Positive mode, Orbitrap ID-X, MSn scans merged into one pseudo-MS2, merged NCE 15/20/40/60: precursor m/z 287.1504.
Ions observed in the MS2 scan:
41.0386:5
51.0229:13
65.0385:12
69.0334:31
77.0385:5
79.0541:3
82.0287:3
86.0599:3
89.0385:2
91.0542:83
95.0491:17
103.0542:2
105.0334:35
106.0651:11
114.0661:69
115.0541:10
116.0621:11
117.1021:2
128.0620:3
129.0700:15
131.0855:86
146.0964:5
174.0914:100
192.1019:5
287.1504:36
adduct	[M+H]+
neutral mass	286.1430
candidate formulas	C15H18N4O2 (+0.5 ppm), C10H21F3N4S (-2.7 ppm), C9H24Cl2N6 (-2.9 ppm); 10 CHNOPSFCl formulas within 5 ppm
formula	C15H18N4O2
fragments	174.0914 C11H12NO+, 131.0855 C10H11+, 129.0700 C10H9+, 114.0661 C4H8N3O+, 106.0651 C7H8N+, 91.0542 C7H7+, 69.0334 C4H5O+, 51.0229 C4H3+
diagnostic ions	91.0542 = benzyl/tropylium
rdbe	9
smiles	Cc1nc(CNC(=O)N2CCCC2c2ccccc2)no1
